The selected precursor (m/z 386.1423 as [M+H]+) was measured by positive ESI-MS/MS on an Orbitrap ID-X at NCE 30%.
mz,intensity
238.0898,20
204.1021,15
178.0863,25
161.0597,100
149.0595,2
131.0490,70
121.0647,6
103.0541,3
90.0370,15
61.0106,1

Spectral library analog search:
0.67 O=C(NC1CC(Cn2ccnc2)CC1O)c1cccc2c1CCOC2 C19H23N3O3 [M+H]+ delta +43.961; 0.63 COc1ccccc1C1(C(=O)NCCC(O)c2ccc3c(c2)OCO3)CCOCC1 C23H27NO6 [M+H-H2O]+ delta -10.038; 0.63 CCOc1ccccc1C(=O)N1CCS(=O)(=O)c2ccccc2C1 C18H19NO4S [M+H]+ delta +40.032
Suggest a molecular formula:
C21H23NO4S
Exercise: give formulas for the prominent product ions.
238.0898 C12H16NO2S+; 204.1021 C12H14NO2+; 178.0863 C10H12NO2+; 161.0597 C10H9O2+; 131.0490 C9H7O+
Resolved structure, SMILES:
COc1ccccc1CC(=O)N1CCSC(c2ccc3c(c2)OCO3)CC1
